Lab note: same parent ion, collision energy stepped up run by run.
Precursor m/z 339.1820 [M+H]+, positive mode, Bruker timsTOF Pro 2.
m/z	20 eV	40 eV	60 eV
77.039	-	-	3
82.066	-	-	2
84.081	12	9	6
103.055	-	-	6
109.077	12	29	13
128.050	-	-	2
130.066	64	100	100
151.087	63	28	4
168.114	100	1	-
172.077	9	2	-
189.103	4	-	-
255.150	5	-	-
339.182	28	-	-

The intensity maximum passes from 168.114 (C8H14N3O+) at low energy to 130.066 (C9H8N+) at high energy.
fragments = 168.114 C8H14N3O+, 151.087 C8H11N2O+, 130.066 C9H8N+, 109.077 C6H9N2+, 84.081 C5H10N+
formula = C19H22N4O2
smiles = Cc1nc(C2(NC(=O)CCc3c[nH]c4ccccc34)CCCC2)no1
